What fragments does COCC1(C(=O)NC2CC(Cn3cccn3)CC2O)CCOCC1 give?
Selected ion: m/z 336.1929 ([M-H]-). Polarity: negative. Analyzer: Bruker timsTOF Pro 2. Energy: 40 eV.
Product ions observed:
strong (>30%): 266.1403 334.1779 67.0308 336.1935 172.0972
medium (5-30%): 318.1815 213.0992 136.0402 234.1135 97.0655 206.0955
weak (<5%): 108.0449 83.0492 268.1590 250.1472 111.0458
Ion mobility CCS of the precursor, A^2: 184.5
